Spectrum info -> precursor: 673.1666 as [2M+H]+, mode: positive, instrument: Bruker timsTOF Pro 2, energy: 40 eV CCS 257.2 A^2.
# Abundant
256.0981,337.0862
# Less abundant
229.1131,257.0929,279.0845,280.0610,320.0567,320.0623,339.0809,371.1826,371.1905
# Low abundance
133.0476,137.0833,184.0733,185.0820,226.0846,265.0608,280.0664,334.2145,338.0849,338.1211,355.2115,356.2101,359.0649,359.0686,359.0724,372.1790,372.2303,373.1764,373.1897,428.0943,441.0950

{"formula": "C15H16N2O5S", "smiles": "COCC(=O)Nc1ccc(Oc2ccc(S(N)(=O)=O)cc2)cc1"}
